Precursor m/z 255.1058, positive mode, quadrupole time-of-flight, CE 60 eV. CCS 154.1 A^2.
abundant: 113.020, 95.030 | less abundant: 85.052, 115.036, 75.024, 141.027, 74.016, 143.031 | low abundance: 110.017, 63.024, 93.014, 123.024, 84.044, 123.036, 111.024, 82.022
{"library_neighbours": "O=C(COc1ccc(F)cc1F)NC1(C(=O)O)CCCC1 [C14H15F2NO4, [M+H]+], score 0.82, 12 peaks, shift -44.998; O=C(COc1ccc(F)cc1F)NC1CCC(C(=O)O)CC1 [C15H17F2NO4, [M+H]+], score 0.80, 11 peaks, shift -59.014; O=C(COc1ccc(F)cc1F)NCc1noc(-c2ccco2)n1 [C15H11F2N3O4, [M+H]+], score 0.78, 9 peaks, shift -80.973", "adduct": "[M+H]+", "neutral_mass": "254.0979", "formula": "C11H12F2N4O", "precursor_ion": "C11H13F2N4O+", "smiles": "CCCn1nnnc1COc1cc(F)ccc1F"}
